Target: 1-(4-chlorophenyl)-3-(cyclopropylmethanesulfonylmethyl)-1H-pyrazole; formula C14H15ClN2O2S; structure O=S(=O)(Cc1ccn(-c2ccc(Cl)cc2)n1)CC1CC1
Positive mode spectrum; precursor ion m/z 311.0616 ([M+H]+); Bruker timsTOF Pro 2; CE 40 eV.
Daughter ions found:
big peaks (> 30 %) | 191.0375 [C10H8ClN2+]
mid-size peaks (5–30 %) | 156.0688 [C10H8N2+]; 151.0186; 164.0270; 155.0607 [C10H7N2+]; 150.0110; 129.0574; 193.0402
small peaks (≤ 5 %) | 111.0000 [C6H4Cl+]; 138.0106; 128.0506 [C9H6N+]
